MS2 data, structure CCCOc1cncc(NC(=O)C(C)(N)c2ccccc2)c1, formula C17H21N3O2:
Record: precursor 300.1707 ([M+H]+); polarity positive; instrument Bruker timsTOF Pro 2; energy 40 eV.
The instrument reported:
103.0547 ... 319
111.0558 ... 228
112.0399 ... 176
120.0813 ... 74
198.0796 ... 57
213.1027 ... 999
241.0977 ... 501
255.1497 ... 71
Collision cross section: 181.9
